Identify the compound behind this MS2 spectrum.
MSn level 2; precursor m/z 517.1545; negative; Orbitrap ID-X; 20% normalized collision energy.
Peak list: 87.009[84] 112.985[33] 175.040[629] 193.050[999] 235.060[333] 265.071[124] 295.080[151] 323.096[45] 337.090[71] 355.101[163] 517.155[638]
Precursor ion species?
[M-H]-
Which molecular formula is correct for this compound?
C22H30O14
Which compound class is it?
Hydroxycinnamic acids and derivatives
Proposed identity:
Arillatose B
Proposed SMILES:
COc1cc(C=CC(=O)OCC2OC(OC3(CO)OC(CO)C(O)C3O)C(O)C(O)C2O)ccc1O
Known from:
Beta vulgaris
